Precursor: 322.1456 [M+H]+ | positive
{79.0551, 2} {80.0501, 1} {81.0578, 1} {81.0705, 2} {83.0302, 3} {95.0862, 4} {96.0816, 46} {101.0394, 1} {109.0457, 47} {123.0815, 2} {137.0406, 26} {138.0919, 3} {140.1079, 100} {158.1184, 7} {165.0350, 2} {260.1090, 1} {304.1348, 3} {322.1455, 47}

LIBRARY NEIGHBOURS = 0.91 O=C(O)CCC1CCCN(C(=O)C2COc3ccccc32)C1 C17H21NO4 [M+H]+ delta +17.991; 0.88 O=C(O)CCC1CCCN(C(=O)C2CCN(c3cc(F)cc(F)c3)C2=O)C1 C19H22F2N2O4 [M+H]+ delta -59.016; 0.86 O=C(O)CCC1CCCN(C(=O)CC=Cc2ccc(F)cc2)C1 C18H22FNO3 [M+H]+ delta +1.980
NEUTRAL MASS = 321.1376
FORMULA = C17H20FNO4
PRECURSOR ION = C17H21FNO4+
NAME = 3-[1-(5-fluoro-2,3-dihydro-1-benzofuran-2-carbonyl)piperidin-3-yl]propanoic acid
SMILES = C1(CCC(=O)O)CCCN(C(=O)C2Cc3cc(F)ccc3O2)C1
INSTRUMENT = Bruker timsTOF Pro 2
COLLISION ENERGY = 20/40/60 eV combined
CCS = 172.2
